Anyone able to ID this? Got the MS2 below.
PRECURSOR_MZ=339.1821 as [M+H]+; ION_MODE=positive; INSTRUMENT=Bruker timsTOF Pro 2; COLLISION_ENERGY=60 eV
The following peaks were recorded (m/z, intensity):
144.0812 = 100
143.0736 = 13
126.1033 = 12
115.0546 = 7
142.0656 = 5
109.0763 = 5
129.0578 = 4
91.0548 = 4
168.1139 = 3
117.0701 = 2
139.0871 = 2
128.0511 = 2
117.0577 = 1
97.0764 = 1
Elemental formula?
C19H22N4O2
SMILES:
Cc1nc(C2CCCN(C(=O)Cc3c[nH]c4cccc(C)c34)C2)no1
Structure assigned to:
1-[3-(5-methyl-1,2,4-oxadiazol-3-yl)piperidin-1-yl]-2-(4-methyl-1H-indol-3-yl)ethan-1-one
